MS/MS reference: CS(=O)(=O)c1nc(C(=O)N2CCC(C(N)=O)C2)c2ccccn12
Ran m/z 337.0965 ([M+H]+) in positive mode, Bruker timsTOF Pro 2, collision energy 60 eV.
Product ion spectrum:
116.038: 100;
117.045: 96;
145.040: 70;
144.032: 57;
223.017: 51;
90.034: 34;
104.037: 31;
105.045: 19;
78.986: 14;
78.035: 9;
89.026: 8;
131.061: 3;
118.041: 2
